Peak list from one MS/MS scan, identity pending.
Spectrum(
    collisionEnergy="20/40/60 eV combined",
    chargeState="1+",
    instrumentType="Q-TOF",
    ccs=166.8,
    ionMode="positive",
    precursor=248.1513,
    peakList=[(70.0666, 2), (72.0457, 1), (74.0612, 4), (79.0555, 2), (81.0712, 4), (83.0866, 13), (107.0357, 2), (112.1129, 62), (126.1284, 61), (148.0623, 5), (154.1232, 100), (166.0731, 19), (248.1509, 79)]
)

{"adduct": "[M+H]+", "formula": "C12H17N5O", "smiles": "CN(C(=O)Cn1cnc(C#N)n1)C1CCCCC1"}
